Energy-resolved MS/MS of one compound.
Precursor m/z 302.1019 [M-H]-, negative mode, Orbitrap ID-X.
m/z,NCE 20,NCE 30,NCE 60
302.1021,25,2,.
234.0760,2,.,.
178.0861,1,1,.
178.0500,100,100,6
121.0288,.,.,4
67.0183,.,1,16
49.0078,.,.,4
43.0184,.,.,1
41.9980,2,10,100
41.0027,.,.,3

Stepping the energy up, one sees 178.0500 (C9H8NO3-) lose its lead to 41.9980 (CNO-).
Formula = C16H17NO5
Smiles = COC(=O)c1ccc(C(=O)NCCC(O)c2ccco2)cc1
